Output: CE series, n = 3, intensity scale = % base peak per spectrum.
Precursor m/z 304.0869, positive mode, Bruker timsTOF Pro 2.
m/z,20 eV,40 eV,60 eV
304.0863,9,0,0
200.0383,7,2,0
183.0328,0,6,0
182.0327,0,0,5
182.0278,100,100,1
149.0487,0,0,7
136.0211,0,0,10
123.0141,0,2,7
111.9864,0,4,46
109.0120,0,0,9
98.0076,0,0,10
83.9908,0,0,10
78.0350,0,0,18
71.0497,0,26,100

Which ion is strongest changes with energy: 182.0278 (C8H8NO2S+) at the low end, 71.0497 (C4H7O+) at the high end.
Question: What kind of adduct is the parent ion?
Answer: [M+H]+
Question: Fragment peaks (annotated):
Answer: 182.0278 C8H8NO2S+; 111.9864 C4H2NOS+; 83.9908 C3H2NS+; 71.0497 C4H7O+
Question: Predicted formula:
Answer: C13H13N5O2S
Question: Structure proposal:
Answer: Cn1cc(C#N)c(NC(=O)c2csc(C3CCCO3)n2)n1
